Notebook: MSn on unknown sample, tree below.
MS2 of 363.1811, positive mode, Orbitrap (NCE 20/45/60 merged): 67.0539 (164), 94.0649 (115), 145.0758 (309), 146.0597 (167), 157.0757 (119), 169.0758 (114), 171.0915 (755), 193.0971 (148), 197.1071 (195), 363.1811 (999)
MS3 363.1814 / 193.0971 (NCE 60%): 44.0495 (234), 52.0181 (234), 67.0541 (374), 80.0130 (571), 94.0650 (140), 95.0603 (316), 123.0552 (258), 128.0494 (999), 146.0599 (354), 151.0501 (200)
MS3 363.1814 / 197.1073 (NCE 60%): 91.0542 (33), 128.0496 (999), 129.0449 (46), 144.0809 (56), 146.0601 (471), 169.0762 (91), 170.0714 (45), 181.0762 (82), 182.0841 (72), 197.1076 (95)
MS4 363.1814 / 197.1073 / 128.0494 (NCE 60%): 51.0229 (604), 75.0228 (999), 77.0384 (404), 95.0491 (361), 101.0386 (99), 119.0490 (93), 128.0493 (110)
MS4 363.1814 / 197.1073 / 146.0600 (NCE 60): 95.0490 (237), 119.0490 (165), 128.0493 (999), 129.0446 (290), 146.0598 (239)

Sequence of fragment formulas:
C21H23N4O2+, minus C11H10N2 gives C10H13N2O2+
C21H23N4O2+, minus C8H10N2O2 gives C13H13N2+, minus C4H7N gives C9H6N+
adduct	[M+H]+
formula	C21H22N4O2
smiles	O=C(c1onc2c1CCCC2)N1CCN(c2ccc3ccccc3n2)CC1
